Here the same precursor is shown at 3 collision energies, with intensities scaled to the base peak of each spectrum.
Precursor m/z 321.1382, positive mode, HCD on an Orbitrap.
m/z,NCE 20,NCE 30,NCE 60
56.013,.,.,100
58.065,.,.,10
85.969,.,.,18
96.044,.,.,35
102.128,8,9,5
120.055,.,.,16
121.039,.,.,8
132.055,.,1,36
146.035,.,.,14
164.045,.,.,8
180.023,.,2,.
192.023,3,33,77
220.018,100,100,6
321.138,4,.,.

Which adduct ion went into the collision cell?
[M+H]+
What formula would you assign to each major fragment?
220.018 C9H6N3O2S+; 192.023 C8H6N3OS+; 146.035 C7H4N3O+; 120.055 C6H6N3+; 96.044 C5H6NO+
Which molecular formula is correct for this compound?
C15H20N4O2S
Canonical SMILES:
CC(C)N(C(=O)CSc1nc(=O)n2ccccc2n1)C(C)C
